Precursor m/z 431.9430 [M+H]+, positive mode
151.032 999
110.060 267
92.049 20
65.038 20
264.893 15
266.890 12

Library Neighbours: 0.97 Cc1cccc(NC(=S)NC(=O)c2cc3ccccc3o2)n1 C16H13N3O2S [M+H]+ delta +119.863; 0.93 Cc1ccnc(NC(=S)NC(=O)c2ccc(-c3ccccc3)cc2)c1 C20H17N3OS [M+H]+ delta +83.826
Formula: C14H11ClIN3OS
Groups: amide, benzene ring, pyridine, aryl chloride
Smiles: Cc1ccnc(NC(=S)NC(=O)c2cc(I)ccc2Cl)c1
Instrument: Orbitrap ID-X
Collision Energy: NCE 60%
